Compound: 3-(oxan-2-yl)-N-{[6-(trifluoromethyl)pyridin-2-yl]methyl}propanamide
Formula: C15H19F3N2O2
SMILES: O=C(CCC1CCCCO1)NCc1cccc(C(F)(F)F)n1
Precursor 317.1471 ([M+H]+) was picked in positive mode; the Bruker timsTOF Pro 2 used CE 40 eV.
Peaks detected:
177.0643:100[C7H8F3N2+] 160.0378:72[C7H5F3N+] 95.0865:67[C7H11+] 97.0656:60[C6H9O+] 81.0710:53[C6H9+] 123.0813:50 85.0293:31[C4H5O2+] 141.0921:28[C8H13O2+] 79.0555:13 99.0813:8[C6H11O+] 178.0486:7 93.0707:6
